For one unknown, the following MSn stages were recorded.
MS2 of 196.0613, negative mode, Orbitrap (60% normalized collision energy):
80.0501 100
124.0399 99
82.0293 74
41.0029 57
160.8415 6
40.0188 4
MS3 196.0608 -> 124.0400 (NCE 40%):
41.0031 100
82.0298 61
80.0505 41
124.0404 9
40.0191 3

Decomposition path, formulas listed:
C9H10NO4- -(C3H4O2)-> C6H6NO2-
1. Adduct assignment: [M-H]-
2. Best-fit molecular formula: C9H11NO4
3. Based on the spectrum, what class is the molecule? Pyridines and derivatives
4. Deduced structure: Cc1cc(O)cc(=O)n1CCC(=O)O
